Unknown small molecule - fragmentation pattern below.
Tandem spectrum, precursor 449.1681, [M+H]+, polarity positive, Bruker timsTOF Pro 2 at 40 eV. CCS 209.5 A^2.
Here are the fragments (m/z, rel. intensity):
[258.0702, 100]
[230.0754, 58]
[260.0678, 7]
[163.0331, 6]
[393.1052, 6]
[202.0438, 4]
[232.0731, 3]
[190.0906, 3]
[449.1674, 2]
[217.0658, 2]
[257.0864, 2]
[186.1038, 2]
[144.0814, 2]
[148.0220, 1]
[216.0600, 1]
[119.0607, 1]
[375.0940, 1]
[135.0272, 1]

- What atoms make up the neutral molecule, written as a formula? C21H28N4O3S2
- What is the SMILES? C(C)C(C)N(C(=O)CSc1nc(C2CC2)n(-c2ccccc2)n1)C1CCS(=O)(=O)C1
